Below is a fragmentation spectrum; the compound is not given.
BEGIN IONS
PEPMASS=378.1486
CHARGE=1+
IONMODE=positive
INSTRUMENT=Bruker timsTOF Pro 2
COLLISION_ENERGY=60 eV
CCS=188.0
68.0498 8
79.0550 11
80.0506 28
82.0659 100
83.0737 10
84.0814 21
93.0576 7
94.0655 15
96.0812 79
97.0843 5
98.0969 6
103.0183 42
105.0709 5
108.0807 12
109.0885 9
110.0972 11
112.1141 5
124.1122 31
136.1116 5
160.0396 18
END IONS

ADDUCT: [M+H]+
FORMULA: C18H23N3O4S
SMILES: CN1C(=O)c2ccc(S(=O)(=O)N3CCC(C4CCNC4)CC3)cc2C1=O
